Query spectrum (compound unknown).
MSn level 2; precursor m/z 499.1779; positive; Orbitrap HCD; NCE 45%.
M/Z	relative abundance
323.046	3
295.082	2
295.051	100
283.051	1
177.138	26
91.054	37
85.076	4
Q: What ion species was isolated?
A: [M+H]+
Q: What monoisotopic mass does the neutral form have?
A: 498.1701
Q: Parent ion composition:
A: C26H26F3N4OS+
Q: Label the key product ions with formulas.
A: 323.046 C15H10F3N2OS+, 295.051 C14H10F3N2S+, 177.138 C11H17N2+, 91.054 C7H7+, 85.076 C4H9N2+
Q: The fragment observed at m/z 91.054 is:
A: C7H7+
Q: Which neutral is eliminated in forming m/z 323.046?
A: C11H16N2
Q: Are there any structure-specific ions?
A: 91.054 = benzyl/tropylium
Q: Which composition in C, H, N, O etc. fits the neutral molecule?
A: C26H25F3N4OS
Q: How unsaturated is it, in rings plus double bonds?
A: 15
Q: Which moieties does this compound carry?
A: amide, tertiary amine, thioether, benzene ring, piperazine, pyrimidine, trifluoromethyl
Q: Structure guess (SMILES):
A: O=C(CSc1nc2c(c(C(F)(F)F)n1)CCc1ccccc1-2)N1CCN(Cc2ccccc2)CC1
